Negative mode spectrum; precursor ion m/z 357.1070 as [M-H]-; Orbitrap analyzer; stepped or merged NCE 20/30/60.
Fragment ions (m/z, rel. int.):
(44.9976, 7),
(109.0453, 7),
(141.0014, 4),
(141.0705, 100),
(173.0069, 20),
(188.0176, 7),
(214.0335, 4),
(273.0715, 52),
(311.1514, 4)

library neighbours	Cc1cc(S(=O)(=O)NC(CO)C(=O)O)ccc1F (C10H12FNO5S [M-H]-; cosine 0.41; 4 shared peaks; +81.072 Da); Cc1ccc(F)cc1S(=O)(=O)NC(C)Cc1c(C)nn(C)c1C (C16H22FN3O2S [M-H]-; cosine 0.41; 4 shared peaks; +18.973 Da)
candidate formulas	C11H23FN4O4S2 (-0.6 ppm), C22H18N2OS (+0.8 ppm), C17H13F3N6 (-3.1 ppm), C11H21ClF2N6OS (-3.2 ppm); 52 CHNOPSFCl formulas within 5 ppm
formula	C22H18N2OS
groups	amide, benzene ring, pyridine, thiophene
smiles	O=C(Cc1cccc2ccccc12)NCc1cncc(-c2ccsc2)c1
